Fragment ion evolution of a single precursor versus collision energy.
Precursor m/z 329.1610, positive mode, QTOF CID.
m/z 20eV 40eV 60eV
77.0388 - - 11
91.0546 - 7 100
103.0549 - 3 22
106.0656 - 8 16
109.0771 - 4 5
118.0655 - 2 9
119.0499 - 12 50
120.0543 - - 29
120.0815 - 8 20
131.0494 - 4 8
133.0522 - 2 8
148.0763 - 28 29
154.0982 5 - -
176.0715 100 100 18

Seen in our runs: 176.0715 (C10H10NO2+) tops the low-energy scan, 91.0546 (C7H7+) tops the high-energy scan.
ADDUCT: [M+H]+
FORMULA: C17H20N4O3
SMILES: Cc1cc(C)n(CC(=O)NC(C)c2ccc3c(c2)NC(=O)CO3)n1
